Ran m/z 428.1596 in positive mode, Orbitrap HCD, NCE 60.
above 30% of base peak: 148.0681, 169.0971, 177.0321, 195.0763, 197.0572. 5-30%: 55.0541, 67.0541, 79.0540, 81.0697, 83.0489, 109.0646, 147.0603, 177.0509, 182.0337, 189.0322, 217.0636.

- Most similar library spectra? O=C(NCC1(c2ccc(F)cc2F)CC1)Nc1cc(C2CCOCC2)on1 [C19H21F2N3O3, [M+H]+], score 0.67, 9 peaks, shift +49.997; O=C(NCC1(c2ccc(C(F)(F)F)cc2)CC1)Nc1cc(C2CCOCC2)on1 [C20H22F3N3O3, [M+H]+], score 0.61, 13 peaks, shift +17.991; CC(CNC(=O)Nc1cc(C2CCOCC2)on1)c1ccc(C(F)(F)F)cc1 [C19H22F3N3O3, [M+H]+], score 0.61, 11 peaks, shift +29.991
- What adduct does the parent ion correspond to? [M+H]+
- Which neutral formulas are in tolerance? C11H24F3N5O9 (-0.7 ppm), C20H21F4N3O3 (+1.0 ppm), C19H32Cl2FNO2S (+2.0 ppm), C16H20F3N9S (+2.1 ppm); 88 CHNOPSFCl formulas within 5 ppm
- Based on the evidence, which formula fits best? C20H21F4N3O3
- Product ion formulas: 197.0572 C11H8F3+; 195.0763 C9H11N2O3+; 177.0509 C11H7F2+; 177.0321 C8H5F4+; 169.0971 C8H13N2O2+
- Structure, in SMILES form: O=C(NCC1(c2cc(F)cc(C(F)(F)F)c2)CC1)Nc1cc(C2CCOCC2)on1
